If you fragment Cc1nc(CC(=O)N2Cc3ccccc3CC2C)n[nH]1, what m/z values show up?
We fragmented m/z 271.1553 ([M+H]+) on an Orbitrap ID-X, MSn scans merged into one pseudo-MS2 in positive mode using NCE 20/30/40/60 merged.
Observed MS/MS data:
over 30%: 44.049 [C2H6N+] 114.066 131.085 [C10H11+] 148.112 [C10H14N+] 271.155 [C15H19N4O+]. 5 to 30%: 42.034 [C2H4N+] 65.039 91.054 [C7H7+] 96.055 [C4H6N3+] 115.054 [C9H7+] 124.050 [C5H6N3O+] 128.062 [C10H8+].
